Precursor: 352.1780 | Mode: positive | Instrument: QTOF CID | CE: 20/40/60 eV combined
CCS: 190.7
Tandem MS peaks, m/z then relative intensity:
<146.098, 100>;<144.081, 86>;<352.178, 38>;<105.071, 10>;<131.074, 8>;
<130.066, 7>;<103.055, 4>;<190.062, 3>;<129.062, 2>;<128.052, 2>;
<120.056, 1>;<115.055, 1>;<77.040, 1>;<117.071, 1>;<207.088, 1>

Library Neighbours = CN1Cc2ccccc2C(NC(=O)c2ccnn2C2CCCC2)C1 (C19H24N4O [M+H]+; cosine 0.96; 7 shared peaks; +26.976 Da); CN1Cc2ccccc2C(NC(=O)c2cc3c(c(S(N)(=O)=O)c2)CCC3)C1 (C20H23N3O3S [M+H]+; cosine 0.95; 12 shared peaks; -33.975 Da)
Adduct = [M+H]+
Formula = C19H21N5O2
Fragments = 146.098 C10H12N+; 144.081 C10H10N+; 131.074 C9H9N+; 130.066 C9H8N+; 105.071 C8H9+; 103.055 C8H7+
Groups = amide; tertiary amine; benzene ring; pyrazole
Smiles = Cc1oc(-c2cnn(C)c2)nc1C(=O)NC1CN(C)Cc2ccccc21
